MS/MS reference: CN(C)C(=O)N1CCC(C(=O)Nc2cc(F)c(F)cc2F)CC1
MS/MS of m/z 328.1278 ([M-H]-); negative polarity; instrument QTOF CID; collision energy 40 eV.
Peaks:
106.010  3% = C6HFN- / 107.013  4% / 108.047  3% / 113.071  14% = C5H9N2O- / 126.999  19% / 129.016  11% / 146.022  18% = C6H3F3N- / 146.028  4% / 150.036  3% = C8H5FNO- / 154.011  54% = C7H2F2NO- / 168.025  7% / 168.027  12% / 168.044  5% / 193.035  13% = C10H5F2NO- / 208.056  43% / 208.059  23% / 308.123  100% = C15H16F2N3O2-
CCS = 177.7
